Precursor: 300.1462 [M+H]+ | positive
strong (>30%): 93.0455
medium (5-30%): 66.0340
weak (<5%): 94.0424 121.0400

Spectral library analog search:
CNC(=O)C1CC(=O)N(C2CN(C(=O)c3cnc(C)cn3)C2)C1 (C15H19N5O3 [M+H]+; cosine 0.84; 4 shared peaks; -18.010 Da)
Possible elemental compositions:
C12H26FNO2S2 (+0.1 ppm), C15H17N5O2 (+2.3 ppm), C11H22FNO7 (+3.0 ppm), C10H17F4N5O (+6.7 ppm), C10H15F2N9 (-9.8 ppm); 26 CHNOPSFCl formulas within 10 ppm
MolecularFormula:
C15H17N5O2
Tentative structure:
Cc1cnc(C(=O)N2CCCC2c2noc(C3CC3)n2)cn1
MS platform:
Bruker timsTOF Pro 2
Energy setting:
60 eV
Collision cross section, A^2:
168.7
